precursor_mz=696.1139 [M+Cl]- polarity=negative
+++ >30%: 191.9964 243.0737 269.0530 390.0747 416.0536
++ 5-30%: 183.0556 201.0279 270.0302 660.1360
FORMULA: C32H23ClF3N7O4
FRAGMENTS: 660.1360 C32H22ClF3N7O4-; 191.9964 C8H3ClN3O-; 183.0556 C11H7N2O-
GROUPS: amide; urea; benzene ring; pyridine; trifluoromethyl; aryl chloride
NAME: EGFR-IN-8
SMILES: O=C(Nc1cccc(-c2nc(-c3ccc(NC(=O)c4cccnc4)cc3Cl)no2)c1)Nc1ccc(NC(=O)C2CC2)c(C(F)(F)F)c1
INSTRUMENT: Orbitrap ID-X, MSn scans merged into one pseudo-MS2
COLLISION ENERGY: stepped or merged NCE 15/20/40/60
